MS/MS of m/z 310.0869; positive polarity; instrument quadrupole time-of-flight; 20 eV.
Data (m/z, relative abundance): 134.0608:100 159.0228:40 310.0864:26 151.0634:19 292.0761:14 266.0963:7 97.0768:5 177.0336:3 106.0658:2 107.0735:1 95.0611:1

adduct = [M+H]+
formula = C13H15N3O4S
groups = carboxylic acid, aniline nitrogen, sulfonamide, benzene ring, imidazole
smiles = Cc1cc(NS(=O)(=O)c2cn(C)c(C)n2)ccc1C(=O)O
